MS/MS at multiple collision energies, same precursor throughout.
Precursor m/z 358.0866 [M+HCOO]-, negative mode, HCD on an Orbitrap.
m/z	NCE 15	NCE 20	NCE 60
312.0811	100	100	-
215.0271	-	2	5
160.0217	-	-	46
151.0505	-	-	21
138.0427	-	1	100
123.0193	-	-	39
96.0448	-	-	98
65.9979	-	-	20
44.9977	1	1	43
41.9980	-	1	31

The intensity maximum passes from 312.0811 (C16H14N3O2S-) at low energy to 138.0427 (C6H6N2O2-) at high energy.
1. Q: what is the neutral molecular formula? C16H15N3O2S
2. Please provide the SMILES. Cc1noc(C)c1C(=O)NCc1ccnc(-c2cccs2)c1
